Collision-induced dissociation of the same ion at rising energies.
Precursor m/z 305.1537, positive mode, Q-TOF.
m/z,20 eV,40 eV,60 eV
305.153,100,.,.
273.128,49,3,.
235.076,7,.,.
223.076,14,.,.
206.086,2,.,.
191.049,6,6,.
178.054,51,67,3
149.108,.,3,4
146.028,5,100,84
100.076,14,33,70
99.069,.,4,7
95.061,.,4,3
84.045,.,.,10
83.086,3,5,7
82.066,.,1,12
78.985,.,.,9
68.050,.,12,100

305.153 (C13H25N2O4S+) rules the low-energy spectrum, and 68.050 (C4H6N+) rules the high-energy one.
adduct: [M+H]+
fragments: 273.128 C12H21N2O3S+; 223.076 C7H15N2O4S+; 178.054 C6H12NO3S+; 146.028 C5H8NO2S+; 100.076 C5H10NO+; 82.066 C5H8N+; 68.050 C4H6N+
formula: C13H24N2O4S
smiles: COC1CC(C(=O)N2CCCC2(C)C)N(S(C)(=O)=O)C1
